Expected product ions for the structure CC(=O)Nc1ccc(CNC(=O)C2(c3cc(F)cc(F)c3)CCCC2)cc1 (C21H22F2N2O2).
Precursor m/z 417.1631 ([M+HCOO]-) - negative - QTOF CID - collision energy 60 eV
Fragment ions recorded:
5-30%: m/z 92.0498,113.0207,133.0477,159.0564,177.0523,181.0910
30-100%: m/z 153.0523,179.0692,181.0833
CCS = 274.4
